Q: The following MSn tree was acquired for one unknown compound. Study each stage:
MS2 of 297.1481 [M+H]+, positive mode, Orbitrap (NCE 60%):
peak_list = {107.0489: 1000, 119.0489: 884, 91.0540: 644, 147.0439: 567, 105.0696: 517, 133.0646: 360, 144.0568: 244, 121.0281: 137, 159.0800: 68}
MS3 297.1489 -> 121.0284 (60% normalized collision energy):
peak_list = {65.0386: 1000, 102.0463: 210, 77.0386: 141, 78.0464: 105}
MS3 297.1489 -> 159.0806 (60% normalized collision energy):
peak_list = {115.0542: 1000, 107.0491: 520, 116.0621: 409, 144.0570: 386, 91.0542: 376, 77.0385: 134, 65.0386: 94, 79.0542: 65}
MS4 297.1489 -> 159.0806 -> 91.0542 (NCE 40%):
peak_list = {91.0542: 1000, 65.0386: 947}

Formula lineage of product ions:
C19H21O3+ -(C8H10O2)-> C11H11O+ -(C4H4O)-> C7H7+
Q: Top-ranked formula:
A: C19H20O3
Q: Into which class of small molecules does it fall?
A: Diarylheptanoids / Linear diarylheptanoids
Q: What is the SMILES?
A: O=C(C=Cc1ccc(O)cc1)CCCCc1ccc(O)cc1
